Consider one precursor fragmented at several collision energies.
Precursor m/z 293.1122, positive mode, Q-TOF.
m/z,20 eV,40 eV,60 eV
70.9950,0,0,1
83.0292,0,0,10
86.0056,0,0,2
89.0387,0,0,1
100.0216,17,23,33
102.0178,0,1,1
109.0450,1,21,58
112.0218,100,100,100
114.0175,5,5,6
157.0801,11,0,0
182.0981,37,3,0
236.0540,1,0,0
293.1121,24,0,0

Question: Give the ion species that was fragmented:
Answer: [M+H]+
Question: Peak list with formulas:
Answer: 182.0981 C10H13FNO+, 112.0218 C5H6NS+, 109.0450 C7H6F+, 100.0216 C4H6NS+
Question: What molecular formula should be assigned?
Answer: C15H17FN2OS
Question: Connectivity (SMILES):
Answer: CCN(CCc1nccs1)C(=O)Cc1cccc(F)c1
